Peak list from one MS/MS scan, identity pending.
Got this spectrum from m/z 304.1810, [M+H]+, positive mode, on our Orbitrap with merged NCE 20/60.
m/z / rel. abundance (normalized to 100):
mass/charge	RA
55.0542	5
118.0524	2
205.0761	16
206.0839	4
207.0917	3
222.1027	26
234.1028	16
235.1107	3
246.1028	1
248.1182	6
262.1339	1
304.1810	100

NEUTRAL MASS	303.1735
FRAGMENTS	248.1182 C16H14N3+; 234.1028 C15H12N3+; 222.1027 C14H12N3+; 206.0839 C14H10N2+; 205.0761 C14H9N2+; 55.0542 C4H7+
FORMULA	C20H21N3
SMILES	CC1CCCCN1c1nc(-c2ccccc2)nc2ccccc12
